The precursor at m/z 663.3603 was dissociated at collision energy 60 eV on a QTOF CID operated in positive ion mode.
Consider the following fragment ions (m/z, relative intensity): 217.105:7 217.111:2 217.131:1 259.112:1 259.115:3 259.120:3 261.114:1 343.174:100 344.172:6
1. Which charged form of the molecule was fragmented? [2M+Na]+
2. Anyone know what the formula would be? C16H24N4O3
3. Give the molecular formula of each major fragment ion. 343.174 C16H24N4NaO3+; 217.105 C9H14N4NaO+
4. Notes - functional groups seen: amide, alcohol, piperidine
5. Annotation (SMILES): O=C(CC1(O)CCCC1)NC1CCCN(c2ncc[nH]c2=O)C1
